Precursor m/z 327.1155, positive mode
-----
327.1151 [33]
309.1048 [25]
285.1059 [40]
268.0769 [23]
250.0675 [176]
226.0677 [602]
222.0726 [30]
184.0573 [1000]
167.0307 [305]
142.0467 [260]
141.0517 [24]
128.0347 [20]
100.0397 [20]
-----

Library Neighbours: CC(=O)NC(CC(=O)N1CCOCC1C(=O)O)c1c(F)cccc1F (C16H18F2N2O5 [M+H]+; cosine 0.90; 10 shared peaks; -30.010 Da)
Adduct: [M+H]+
Neutral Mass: 326.1078
Candidate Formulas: C15H16F2N2O4 (+1.3 ppm), C14H24Cl2O4 (+9.4 ppm), C10H14F4N6O2 (-9.9 ppm); 65 CHNOPSFCl formulas within 10 ppm
Formula: C15H16F2N2O4
Smiles: N(C(C)=O)C(CC(=O)NC1(C(=O)O)CC1)c1c(F)cccc1F
Instrument: Bruker timsTOF Pro 2
Collision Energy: 20 eV
Ccs: 172.6
